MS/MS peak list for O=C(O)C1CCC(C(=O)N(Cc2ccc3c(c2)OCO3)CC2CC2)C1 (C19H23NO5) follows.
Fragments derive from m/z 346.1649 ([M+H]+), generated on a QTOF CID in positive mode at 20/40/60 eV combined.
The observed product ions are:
135.0446|100.0 <C8H7O2+>,346.1659|11.3 <C19H24NO5+>,77.0385|8.6 <C6H5+>,328.1552|6.4 <C19H22NO4+>,105.0338|3.6 <C7H5O+>,79.0543|3.0 <C6H7+>
CCS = 182.5
